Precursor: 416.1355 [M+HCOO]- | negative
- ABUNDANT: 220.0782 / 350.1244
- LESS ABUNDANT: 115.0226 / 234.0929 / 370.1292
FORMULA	C18H23F2NO3S
FRAGMENTS	370.1292 C18H22F2NO3S-, 220.0782 C12H11FNO2-, 115.0226 C5H7OS-
RDBE	7
GROUPS	amide; alcohol; thioether; benzene ring; aryl fluoride
SMILES	O=C(NCC1(O)CCSCC1)C1(c2ccc(F)cc2F)CCOCC1
NAME	4-(2,4-difluorophenyl)-N-[(4-hydroxythian-4-yl)methyl]oxane-4-carboxamide
INSTRUMENT	Bruker timsTOF Pro 2
COLLISION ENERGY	20 eV
CCS	189.2
